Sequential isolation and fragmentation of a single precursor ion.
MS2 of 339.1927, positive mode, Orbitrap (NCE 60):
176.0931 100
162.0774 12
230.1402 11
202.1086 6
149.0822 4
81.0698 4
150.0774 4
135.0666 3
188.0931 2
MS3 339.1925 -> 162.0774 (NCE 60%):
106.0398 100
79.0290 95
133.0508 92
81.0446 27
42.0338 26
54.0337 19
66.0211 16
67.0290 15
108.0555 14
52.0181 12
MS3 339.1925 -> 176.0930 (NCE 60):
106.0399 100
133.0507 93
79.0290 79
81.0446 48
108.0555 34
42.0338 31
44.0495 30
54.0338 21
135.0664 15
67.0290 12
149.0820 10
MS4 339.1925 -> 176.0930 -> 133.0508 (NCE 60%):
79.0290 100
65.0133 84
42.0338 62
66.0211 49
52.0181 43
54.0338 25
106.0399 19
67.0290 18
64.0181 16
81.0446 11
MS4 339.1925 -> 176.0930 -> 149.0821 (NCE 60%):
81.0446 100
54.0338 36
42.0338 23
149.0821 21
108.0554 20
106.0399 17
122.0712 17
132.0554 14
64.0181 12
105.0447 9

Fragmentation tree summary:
C18H23N6O+ -(C11H15NO)-> C7H8N5+
C18H23N6O+ -(C10H13NO)-> C8H10N5+ -(C2H5N)-> C6H5N4+
C18H23N6O+ -(C10H13NO)-> C8H10N5+ -(CHN)-> C7H9N4+
Precursor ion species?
[M+H]+
Anyone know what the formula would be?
C18H22N6O
Any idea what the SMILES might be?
n1(C)cnc2c(N3CCCC(COc4cccc(C)n4)C3)ncnc21
